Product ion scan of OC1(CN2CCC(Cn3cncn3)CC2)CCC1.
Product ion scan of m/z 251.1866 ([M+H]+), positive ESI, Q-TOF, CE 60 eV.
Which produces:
77.0400 194 C6H5+
79.0562 283 C6H7+
80.0505 147 C5H6N+
81.0709 79 C6H9+
82.0663 79 C5H8N+
91.0550 122 C7H7+
93.0582 54 C6H7N+
94.0667 348 C6H8N+
96.0820 95 C6H10N+
98.0978 999 C6H12N+
106.0663 63 C7H8N+
107.0733 121 C7H9N+
108.0828 220 C7H10N+
120.0822 314 C8H10N+
134.0969 293 C9H12N+
136.1135 132 C9H14N+
